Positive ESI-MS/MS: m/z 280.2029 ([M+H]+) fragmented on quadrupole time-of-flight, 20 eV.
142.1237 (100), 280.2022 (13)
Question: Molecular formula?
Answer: C15H25N3O2
Question: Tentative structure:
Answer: COCC1CCCN(Cc2nc(C3CCCC3)no2)C1
